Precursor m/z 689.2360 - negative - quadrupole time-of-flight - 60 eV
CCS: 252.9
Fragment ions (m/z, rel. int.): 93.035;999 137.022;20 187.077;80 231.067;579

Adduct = [2M-H]-
Formula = C18H19NO6
Precursor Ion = C36H37N2O12-
Smiles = Cc1oc(C(=O)N2CCOCC2C(=O)O)cc1COc1ccccc1
